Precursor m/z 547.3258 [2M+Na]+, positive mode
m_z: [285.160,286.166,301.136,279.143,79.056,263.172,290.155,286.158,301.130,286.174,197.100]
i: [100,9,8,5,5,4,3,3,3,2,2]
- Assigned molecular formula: C15H22N2O2
- Structure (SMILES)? Cc1cc(CCNC(=O)N2CCCC2)cc(C)c1O
- Instrument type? Bruker timsTOF Pro 2
- Energy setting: stepped 20/40/60 eV
- CCS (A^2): 224.3
